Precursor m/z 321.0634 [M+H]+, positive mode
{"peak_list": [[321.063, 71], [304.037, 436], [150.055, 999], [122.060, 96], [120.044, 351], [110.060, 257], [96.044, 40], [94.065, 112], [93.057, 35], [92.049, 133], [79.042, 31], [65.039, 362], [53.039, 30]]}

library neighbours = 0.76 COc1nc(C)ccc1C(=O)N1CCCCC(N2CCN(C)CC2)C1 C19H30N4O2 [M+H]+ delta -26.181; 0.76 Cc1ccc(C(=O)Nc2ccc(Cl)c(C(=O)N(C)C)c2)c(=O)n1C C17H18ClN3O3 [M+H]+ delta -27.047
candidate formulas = C12H15F2N2O2PS (+0.4 ppm), C15H13ClN2O4 (-0.8 ppm), C9H13F4N2O4P (+3.8 ppm); 40 CHNOPSFCl formulas within 5 ppm
formula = C15H13ClN2O4
smiles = COC(=O)c1cccnc1COc1ccc(Cl)cc1C(N)=O
instrument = Orbitrap ID-X, MSn scans merged into one pseudo-MS2
collision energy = stepped or merged NCE 20/30/40/60
